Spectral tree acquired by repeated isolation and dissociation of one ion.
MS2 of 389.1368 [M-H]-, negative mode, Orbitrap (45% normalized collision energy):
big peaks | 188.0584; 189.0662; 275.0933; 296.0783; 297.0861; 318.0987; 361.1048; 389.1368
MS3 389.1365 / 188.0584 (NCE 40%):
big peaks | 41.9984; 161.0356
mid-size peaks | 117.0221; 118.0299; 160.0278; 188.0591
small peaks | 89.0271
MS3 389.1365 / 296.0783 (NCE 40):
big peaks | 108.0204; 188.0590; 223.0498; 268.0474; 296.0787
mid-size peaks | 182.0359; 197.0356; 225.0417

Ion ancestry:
C20H17N6O3-, minus C6H7N gives C14H10N5O3-
Question: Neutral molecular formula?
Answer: C20H18N6O3
Question: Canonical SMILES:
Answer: CCn1c(=O)[nH]c2cc(C(=O)Nc3cnn(Cc4cccnc4)c3)ccc2c1=O
